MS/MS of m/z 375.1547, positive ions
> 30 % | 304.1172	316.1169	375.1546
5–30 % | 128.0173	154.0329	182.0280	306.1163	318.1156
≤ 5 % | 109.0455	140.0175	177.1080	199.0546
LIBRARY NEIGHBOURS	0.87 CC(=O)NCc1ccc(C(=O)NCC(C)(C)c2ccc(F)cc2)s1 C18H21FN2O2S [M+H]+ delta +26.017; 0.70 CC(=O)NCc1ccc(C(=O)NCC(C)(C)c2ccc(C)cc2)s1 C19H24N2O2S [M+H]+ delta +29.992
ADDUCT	[M+H]+
NEUTRAL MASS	374.1464
CANDIDATE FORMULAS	C20H23FN2O2S (+2.7 ppm), C18H27ClO6 (-5.9 ppm), C18H23N4O3P (-9.0 ppm); 105 CHNOPSFCl formulas within 10 ppm
FORMULA	C20H23FN2O2S
PRECURSOR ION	C20H24FN2O2S+
FRAGMENTS	316.1169 C18H19FNOS+, 304.1172 C17H19FNOS+, 182.0280 C8H8NO2S+
DIAGNOSTIC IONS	109.0455 = fluorobenzyl
SMILES	CC(=O)NCc1ccc(C(=O)NCC2(c3ccc(F)cc3)CCCC2)s1
INSTRUMENT	Bruker timsTOF Pro 2
COLLISION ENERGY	20 eV
CCS	189.2
